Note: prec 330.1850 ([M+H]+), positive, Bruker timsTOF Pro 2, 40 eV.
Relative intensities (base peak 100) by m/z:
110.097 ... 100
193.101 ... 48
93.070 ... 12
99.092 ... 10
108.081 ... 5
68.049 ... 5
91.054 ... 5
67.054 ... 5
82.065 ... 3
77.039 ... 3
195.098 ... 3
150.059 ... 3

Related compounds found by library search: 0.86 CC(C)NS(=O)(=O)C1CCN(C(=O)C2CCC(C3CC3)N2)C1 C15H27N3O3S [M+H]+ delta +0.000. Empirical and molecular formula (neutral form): C15H27N3O3S. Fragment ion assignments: 110.097 C7H12N+, 108.081 C7H10N+, 99.092 C5H11N2+, 93.070 C7H9+, 91.054 C7H7+, 82.065 C5H8N+, 68.049 C4H6N+, 67.054 C5H7+. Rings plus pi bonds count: 4. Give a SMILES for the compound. CS(=O)(=O)CCN1CCN(C(=O)C2CCC(C3CC3)N2)CC1.
